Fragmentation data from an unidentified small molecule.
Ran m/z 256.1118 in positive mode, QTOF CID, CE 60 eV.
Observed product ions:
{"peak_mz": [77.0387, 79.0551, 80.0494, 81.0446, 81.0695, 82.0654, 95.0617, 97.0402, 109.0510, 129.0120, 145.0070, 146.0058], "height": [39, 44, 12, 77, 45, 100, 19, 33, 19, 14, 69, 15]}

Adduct [M+H-CH3OH]+ -> M = 256.1118 + 31.0189 = 287.1307 Da
Got 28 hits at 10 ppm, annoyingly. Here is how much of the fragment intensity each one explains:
C10H15F2N7O +0.4 ppm, 73%
C12H21N3O3S +1.3 ppm, 93%
C13H22NO4P +7.3 ppm, 74%
C12H18FN3O4 +9.1 ppm, 76%
Looks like C12H21N3O3S is the answer: fragments fit, +1.3 ppm, RDBE 4.
Candidate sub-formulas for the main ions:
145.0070 C4H5N2O2S+, loss of C7H13N
129.0120 C4H5N2OS+, loss of C7H13NO
82.0654 C5H8N+, loss of C6H10N2O2S
81.0695 C6H9+, loss of C5H9N3O2S
81.0446 C4H5N2+, loss of C7H13NO2S
79.0551 C6H7+, loss of C5H11N3O2S
77.0387 C6H5+, loss of C5H13N3O2S
Substructure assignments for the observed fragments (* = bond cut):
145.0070 *S(=O)(=O)c1cnn(C)c1
81.0695 *C1CCC(*)CC1
81.0446 *c1cnn(C)c1
79.0551 *C1CCC(*)CC1
All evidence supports C12H21N3O3S with the connectivity COC1CCC(N(C)S(=O)(=O)c2cnn(C)c2)CC1.
